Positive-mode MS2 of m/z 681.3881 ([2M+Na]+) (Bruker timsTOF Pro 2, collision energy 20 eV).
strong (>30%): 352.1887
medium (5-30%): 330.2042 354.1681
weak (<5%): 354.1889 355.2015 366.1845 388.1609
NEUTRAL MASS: 329.1991
FORMULA: C20H27NO3
FRAGMENTS: 352.1887 C20H27NNaO3+
